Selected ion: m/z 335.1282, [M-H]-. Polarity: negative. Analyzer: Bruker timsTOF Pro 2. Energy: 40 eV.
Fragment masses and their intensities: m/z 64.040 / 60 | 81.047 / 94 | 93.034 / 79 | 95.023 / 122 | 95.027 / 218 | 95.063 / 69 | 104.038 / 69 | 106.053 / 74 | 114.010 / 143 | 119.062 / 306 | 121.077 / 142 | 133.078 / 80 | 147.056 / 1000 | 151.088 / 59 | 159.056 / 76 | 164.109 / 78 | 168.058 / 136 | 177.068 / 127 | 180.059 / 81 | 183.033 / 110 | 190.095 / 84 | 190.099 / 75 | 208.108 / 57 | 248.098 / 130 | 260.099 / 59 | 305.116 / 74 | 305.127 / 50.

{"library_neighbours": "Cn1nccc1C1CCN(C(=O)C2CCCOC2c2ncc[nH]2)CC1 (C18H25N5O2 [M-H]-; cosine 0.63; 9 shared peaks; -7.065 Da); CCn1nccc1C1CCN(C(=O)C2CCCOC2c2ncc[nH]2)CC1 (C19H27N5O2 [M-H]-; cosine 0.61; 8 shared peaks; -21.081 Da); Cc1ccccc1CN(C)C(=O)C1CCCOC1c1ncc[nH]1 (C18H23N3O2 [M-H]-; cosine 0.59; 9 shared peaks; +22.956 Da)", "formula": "C16H21ClN4O2", "smiles": "CN(Cc1cc(Cl)cn1C)C(=O)C1CCCOC1c1ccn[nH]1"}
